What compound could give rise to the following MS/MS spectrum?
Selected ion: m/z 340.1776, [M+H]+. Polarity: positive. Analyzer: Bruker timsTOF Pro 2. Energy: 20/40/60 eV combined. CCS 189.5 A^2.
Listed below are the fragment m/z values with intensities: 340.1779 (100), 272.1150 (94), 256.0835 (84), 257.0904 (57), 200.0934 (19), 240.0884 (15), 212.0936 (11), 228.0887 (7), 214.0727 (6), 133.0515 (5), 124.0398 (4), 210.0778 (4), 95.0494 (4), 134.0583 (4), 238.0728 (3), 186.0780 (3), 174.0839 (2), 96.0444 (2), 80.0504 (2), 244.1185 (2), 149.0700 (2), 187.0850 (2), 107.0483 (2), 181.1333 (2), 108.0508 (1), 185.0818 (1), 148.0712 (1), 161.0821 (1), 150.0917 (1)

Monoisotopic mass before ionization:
339.1695
Any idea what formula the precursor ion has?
C18H22N5O2+
Can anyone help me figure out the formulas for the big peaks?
272.1150 C13H14N5O2+, 257.0904 C12H11N5O2+, 256.0835 C12H10N5O2+
Assign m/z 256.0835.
C12H10N5O2+
Fragment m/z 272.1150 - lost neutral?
C5H8
Determine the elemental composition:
C18H21N5O2
How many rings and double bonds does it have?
11
Which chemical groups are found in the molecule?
methoxy, aniline nitrogen, benzene ring, imidazole, pyrimidine
Putative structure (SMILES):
COc1ccc(Nc2ncnc3c2ncn3C)cc1OC1CCCC1
